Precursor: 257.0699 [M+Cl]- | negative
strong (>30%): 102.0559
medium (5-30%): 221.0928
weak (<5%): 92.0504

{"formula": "C11H14N2O3", "smiles": "CC(C)(NC(=O)Nc1ccccc1)C(=O)O", "instrument": "Orbitrap ID-X, MSn scans merged into one pseudo-MS2", "collision_energy": "NCE 15/20/40/60 merged"}
